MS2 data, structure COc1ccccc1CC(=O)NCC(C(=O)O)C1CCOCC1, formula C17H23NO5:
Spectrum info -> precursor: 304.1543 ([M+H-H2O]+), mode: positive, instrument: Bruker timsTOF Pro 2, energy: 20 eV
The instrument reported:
major [over 30%]:
121.065 139.075 156.102
moderate [5 to 30%]:
150.090 95.049 304.152 178.089 83.051
Ion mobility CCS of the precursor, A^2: 169.8
